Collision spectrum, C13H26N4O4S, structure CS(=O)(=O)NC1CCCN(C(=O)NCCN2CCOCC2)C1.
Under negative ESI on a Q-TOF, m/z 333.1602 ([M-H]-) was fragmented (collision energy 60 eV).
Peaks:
mz,intensity,formula
63.9626,25,O2S-
78.9750,3,HNO2S-
78.9850,4,CH3O2S-
93.9976,68,CH4NO2S-
162.0468,23,C5H10N2O2S-
177.0701,100,C6H13N2O2S-
178.0680,2,
CCS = 175.2
